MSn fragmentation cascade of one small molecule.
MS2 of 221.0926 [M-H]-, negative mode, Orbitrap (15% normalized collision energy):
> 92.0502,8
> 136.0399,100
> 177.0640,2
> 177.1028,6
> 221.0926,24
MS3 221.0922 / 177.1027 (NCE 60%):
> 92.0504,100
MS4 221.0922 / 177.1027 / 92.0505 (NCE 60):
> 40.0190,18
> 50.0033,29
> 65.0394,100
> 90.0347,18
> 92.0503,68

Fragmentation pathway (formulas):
C11H13N2O3-, minus CO2 gives C10H13N2O-, minus C4H7NO gives C6H6N-
Formula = C11H14N2O3
Smiles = O=C(O)c1cccc(NC(=O)NC(C)C)c1
